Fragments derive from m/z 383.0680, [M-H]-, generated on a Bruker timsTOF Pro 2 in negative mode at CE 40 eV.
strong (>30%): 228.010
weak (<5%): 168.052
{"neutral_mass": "384.0755", "candidate_formulas": "C17H15F3N2O3S (-0.7 ppm), C11H16F3N6O2PS (+2.0 ppm), C15H19ClF2O7 (-9.0 ppm); 201 CHNOPSFCl formulas within 10 ppm", "formula": "C17H15F3N2O3S", "smiles": "O=C(O)C1CCCN(C(=O)c2csc(-c3cccc(C(F)(F)F)c3)n2)C1"}
